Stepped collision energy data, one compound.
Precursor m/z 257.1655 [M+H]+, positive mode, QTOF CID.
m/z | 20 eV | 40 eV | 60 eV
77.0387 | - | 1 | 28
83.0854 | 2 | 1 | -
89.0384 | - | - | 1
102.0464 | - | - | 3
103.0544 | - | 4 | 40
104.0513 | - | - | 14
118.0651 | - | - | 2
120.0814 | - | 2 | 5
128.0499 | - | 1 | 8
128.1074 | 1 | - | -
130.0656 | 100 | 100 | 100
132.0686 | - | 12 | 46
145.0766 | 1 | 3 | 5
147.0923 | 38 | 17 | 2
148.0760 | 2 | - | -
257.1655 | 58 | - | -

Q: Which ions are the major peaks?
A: 147.0923 C9H11N2+, 132.0686 C8H8N2+, 130.0656 C9H8N+, 77.0387 C6H5+
Q: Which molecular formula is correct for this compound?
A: C16H20N2O
Q: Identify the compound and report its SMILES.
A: O=C(CCC1(C)CC1)Nc1c(C)[nH]c2ccccc12
